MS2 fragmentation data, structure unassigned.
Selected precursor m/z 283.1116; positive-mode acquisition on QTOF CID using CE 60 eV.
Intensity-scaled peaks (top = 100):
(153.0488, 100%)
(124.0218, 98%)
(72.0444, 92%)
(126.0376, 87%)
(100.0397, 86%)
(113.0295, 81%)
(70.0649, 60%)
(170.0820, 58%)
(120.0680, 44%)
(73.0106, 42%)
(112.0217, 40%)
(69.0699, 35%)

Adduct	[M+H]+
Formula	C13H18N2O3S
Smiles	Cc1csc(C2CN(C3CC(C)OC3=O)CCO2)n1
